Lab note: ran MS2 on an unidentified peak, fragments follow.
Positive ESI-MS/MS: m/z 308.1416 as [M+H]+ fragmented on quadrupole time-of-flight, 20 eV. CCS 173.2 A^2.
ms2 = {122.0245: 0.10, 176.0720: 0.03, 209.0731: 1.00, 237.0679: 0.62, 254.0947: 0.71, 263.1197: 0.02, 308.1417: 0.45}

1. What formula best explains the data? C15H18FN3O3
2. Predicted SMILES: C(=O)(c1ccnc(OC2CCC2)c1)N1CC(F)CC1C(N)=O
